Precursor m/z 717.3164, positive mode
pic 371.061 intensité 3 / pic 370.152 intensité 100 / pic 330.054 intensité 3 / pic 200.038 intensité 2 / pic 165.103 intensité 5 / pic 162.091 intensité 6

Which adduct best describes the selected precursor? [2M+Na]+. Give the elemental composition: C21H21N3O2. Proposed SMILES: C(c1ccc(C#N)cc1)N1CCC(NC(=O)Cc2ccccc2C)C1=O. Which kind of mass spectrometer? Bruker timsTOF Pro 2. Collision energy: 60 eV. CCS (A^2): 265.3.
